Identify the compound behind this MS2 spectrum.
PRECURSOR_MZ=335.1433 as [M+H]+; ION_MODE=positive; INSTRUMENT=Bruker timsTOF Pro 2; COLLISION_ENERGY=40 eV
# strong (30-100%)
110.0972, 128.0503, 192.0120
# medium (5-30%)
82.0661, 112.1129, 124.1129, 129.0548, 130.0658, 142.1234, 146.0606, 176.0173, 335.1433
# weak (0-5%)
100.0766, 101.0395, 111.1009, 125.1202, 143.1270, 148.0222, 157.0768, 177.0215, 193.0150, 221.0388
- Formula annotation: C17H22N2O3S
- What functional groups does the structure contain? alcohol; sulfonamide; benzene ring; pyridine; pyrrolidine
- Compound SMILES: CC(C)C1(CO)CCN(S(=O)(=O)c2cccc3cccnc23)C1
